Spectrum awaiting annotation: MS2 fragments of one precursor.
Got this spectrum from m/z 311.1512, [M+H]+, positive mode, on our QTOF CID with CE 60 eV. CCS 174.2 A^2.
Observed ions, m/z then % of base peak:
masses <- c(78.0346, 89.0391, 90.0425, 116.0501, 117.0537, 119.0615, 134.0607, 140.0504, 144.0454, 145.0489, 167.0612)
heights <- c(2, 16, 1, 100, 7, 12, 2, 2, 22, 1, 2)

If [M+H]+ is correct, the neutral compound is 311.1512 - 1.0073 = 310.1439 Da.
Accurate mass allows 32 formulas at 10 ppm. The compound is C17H18N4O2 (+3.1 ppm, 11 rings plus double bonds).
Top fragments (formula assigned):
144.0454 C9H6NO+, loss of C8H13N3O
119.0615 C7H7N2+, loss of C10H12N2O2
116.0501 C8H6N+, loss of C9H13N3O2
Interpreted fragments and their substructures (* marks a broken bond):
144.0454 *C(=O)c1cccc2cc[nH]c12
116.0501 *c1cccc2cc[nH]c12
Structure: COC1CC(c2ncc[nH]2)N(C(=O)c2cccc3cc[nH]c23)C1 (C17H18N4O2).
Chiral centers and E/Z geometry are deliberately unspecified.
